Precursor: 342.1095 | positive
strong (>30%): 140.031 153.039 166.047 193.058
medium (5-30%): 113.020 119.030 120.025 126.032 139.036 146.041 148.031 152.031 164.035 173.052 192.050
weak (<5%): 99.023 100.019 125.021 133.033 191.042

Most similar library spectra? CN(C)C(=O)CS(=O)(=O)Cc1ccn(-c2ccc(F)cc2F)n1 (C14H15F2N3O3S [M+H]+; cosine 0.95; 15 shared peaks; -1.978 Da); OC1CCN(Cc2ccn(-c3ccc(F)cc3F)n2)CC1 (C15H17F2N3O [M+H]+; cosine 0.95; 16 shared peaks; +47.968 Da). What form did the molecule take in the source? [M+H]+. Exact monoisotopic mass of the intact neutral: 341.1010. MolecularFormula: C15H17F2N3O2S. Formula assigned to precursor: C15H18F2N3O2S+. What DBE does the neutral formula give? 8. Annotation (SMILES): CC1CN(Cc2ccn(-c3ccc(F)cc3F)n2)CCS1(=O)=O. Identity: 4-{[1-(2,4-difluorophenyl)-1H-pyrazol-3-yl]methyl}-2-methyl-1lambda6-thiomorpholine-1,1-dione. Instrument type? Bruker timsTOF Pro 2. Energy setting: 60 eV.
